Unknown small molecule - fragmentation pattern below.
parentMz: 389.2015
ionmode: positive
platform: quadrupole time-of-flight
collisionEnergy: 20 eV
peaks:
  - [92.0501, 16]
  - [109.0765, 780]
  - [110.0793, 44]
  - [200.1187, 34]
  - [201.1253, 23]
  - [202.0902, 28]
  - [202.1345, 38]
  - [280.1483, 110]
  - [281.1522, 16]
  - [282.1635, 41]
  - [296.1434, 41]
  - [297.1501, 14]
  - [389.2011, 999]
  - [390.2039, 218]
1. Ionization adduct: [M+H]+
2. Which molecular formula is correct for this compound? C20H28N4O2S
3. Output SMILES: Cc1c(CN2CCOC3(CCS(=O)(=Nc4ccccc4)CC3)C2)cnn1C
